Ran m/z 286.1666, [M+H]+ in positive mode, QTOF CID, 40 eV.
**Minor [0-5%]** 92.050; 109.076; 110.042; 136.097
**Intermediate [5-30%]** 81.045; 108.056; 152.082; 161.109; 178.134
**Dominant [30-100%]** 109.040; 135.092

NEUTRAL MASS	285.1590
PRECURSOR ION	C15H20N5O+
FRAGMENTS	178.134 C10H16N3+; 135.092 C8H11N2+; 109.040 C5H5N2O+
FORMULA	C15H19N5O
RDBE	9
GROUPS	amide; aniline nitrogen; pyridine; piperazine; imidazole
SMILES	c1c(C)ccnc1N1CCN(C(=O)c2c[nH]c(C)n2)CC1
